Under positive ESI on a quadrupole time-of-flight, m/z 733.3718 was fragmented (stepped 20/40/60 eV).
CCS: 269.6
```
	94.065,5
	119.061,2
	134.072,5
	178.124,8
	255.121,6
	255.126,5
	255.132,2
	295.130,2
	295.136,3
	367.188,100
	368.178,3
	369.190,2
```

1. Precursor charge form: [2M+H]+
2. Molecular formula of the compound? C19H22N6O2
3. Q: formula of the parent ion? C38H45N12O4+
4. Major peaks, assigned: 367.188 C19H23N6O2+; 134.072 C7H8N3+; 94.065 C6H8N+
5. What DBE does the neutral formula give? 12
6. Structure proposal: C1COCCC1n1nnc2c1CC(c1nc(-c3cc(C)ccn3)no1)CC2
